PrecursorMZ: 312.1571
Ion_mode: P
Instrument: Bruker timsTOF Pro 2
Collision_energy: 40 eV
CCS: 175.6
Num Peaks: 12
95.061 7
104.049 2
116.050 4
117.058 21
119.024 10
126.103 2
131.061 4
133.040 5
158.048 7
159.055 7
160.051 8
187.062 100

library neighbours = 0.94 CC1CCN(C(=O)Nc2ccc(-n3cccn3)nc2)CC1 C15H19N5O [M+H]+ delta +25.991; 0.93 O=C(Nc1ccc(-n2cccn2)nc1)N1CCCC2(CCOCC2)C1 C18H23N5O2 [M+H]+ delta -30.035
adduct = [M+H]+
candidate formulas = C15H17N7O (+1.2 ppm), C17H23F2NS (-6.8 ppm), C9H22ClN7O3 (+8.2 ppm); 29 CHNOPSFCl formulas within 10 ppm
formula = C15H17N7O
rdbe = 11
smiles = CN(Cc1cnn(C)c1)C(=O)Nc1ccc(-n2cccn2)nc1
